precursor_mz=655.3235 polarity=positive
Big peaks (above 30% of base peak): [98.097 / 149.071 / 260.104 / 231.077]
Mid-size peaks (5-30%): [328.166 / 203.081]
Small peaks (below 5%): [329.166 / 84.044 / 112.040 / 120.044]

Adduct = [2M+H]+
Formula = C18H21N3O3
Smiles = O=C1NCc2ccc(NC(=O)C3CC(=O)N(C4CCCC4)C3)cc21
Instrument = Bruker timsTOF Pro 2
Collision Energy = 60 eV
Ccs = 253.0
